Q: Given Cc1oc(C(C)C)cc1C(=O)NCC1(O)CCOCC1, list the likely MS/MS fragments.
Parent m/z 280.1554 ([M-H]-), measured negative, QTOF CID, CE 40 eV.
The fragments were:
123.081;1.00 [C8H11O-]|237.100;0.65 [C12H15NO4-]|122.023;0.57 [C6H4NO2-]|222.113;0.32 [C12H16NO3-]|180.106;0.29|166.084;0.25|
137.048;0.18 [C7H7NO2-]|234.111;0.16 [C13H16NO3-]
Ion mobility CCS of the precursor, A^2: 175.1
